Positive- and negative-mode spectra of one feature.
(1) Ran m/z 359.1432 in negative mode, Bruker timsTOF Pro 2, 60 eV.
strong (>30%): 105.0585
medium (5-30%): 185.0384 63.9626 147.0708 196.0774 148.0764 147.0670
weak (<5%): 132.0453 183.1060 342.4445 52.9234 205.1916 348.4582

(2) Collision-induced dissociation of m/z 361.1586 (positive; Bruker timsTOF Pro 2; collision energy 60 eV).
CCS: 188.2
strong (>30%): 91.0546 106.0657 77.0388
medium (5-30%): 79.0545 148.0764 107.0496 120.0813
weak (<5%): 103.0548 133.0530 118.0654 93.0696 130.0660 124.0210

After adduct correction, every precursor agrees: 360.1505 from 359.1432 as [M-H]-, 360.1513 from 361.1586 as [M+H]+.
formula	C19H24N2O3S
fragments	from the [M-H]- precursor, 185.0384 C7H9N2O2S-, 148.0764 C9H10NO-, 147.0670 C9H9NO-, 105.0585 C7H7N-, 63.9626 O2S-
smiles	CC(=O)Nc1cc(S(=O)(=O)NC(C)CCc2ccccc2)ccc1C
